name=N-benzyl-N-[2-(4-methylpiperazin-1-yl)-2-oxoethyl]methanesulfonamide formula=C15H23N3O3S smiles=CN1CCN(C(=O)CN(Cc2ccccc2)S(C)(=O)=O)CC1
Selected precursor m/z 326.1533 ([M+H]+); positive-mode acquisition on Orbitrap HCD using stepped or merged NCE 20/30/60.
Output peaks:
  91.0542 (100)
  326.1531 (40)
  234.0908 (19)
  98.0839 (6)
  111.0917 (2)
  65.0387 (2)
  155.1054 (2)
